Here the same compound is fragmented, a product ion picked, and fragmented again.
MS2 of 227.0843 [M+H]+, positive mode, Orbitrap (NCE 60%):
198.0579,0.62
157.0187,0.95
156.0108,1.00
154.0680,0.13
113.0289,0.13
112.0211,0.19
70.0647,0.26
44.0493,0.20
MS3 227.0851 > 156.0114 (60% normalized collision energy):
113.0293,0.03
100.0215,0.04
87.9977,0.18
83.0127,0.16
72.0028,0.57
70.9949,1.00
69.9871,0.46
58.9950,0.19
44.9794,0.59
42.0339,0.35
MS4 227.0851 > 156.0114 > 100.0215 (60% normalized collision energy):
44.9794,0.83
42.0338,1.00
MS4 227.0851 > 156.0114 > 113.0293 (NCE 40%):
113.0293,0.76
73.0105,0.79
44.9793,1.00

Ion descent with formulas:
C10H15N2O2S+ -(C4H9N)-> C6H6NO2S+ -(C2O2)-> C4H6NS+
Question: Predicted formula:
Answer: C10H14N2O2S
Question: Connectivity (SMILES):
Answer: Cc1nc(C2CCCNC2)sc1C(=O)O
